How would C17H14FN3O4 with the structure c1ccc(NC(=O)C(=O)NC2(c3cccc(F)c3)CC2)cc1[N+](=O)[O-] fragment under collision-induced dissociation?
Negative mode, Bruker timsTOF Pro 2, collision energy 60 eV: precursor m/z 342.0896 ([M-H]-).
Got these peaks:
MZ;height;ion
137.036;100;C6H5N2O2-
107.038;86;
95.030;14;C6H4F-
160.057;6;C10H7FN-
90.036;3;
138.043;2;C6H6N2O2-
CCS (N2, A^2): 185.4
